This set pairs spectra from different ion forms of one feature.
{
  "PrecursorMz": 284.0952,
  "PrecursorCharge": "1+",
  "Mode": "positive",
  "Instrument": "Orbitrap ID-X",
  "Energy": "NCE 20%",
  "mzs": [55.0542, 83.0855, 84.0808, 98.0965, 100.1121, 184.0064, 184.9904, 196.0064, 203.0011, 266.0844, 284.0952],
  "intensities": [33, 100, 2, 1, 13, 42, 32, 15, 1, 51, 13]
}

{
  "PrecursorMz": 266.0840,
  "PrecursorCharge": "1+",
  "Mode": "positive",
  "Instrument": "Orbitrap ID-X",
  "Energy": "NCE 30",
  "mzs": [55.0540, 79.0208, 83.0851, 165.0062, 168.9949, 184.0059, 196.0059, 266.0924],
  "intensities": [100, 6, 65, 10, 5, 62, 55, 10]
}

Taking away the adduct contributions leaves 283.0879 from 284.0952 as [M+H]+; 283.0873 from 266.0840 as [M+H-H2O]+.
{"formula": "C13H17NO4S", "fragments": "from the [M+H-H2O]+ precursor, 196.0059 C8H6NO3S+; 184.0059 C7H6NO3S+; 168.9949 C7H5O3S+; 83.0851 C6H11+; 55.0540 C4H7+", "smiles": "CC1CCCCN1S(=O)(=O)c1ccccc1C(=O)O"}
